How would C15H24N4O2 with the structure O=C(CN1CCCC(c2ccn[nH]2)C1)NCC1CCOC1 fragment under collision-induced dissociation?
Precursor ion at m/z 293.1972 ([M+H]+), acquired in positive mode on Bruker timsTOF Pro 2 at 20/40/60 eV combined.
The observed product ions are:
293.1977 100 C15H25N4O2+
164.1190 97 C9H14N3+
121.0768 28 C7H9N2+
81.0448 11 C4H5N2+
135.0920 7 C8H11N2+
82.0651 6 C5H8N+
94.0653 3 C6H8N+
107.0599 3 C6H7N2+
136.0869 2 C7H10N3+
149.0958 2
95.0602 2 C5H7N2+
80.0501 2 C5H6N+
Ion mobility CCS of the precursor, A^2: 173.1
